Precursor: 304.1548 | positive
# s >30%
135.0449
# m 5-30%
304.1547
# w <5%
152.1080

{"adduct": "[M+H]+", "candidate_formulas": "C8H23FN5O4P (+1.2 ppm), C17H21NO4 (+1.5 ppm), C11H23F2NO6 (-6.0 ppm), C17H22ClN3 (-8.9 ppm); 23 CHNOPSFCl formulas within 10 ppm", "formula": "C17H21NO4", "fragments": "135.0449 C8H7O2+", "diagnostic_ions": "135.0449 = methylenedioxybenzyl or methoxybenzoyl", "smiles": "COc1ccccc1C(=O)N1CCC(C(=O)O)C2CCCC21", "instrument": "Bruker timsTOF Pro 2", "collision_energy": "20 eV", "ccs": "168.5"}
